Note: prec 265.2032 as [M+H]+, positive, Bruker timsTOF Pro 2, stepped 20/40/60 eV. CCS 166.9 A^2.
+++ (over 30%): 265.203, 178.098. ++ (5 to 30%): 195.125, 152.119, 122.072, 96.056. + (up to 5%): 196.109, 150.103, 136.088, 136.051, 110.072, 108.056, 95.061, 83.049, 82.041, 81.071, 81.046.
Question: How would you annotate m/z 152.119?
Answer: C8H14N3+
Question: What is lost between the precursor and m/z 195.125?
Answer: C5H10
Question: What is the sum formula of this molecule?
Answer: C14H24N4O
Question: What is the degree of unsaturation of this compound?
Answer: 5
Question: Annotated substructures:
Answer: amide
Question: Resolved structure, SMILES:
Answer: CCC(CC)NC(=O)c1nnc2n1CCCCCC2
